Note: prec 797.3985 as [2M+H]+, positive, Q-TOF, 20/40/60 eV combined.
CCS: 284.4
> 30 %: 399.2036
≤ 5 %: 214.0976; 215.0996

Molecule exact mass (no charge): 398.1954
Candidate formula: C21H26N4O4
What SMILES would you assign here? c12c(C(=O)N3CC(C(=O)O)C(C4CCOC4)C3)cc(C3CC3)nc1n(C)nc2C
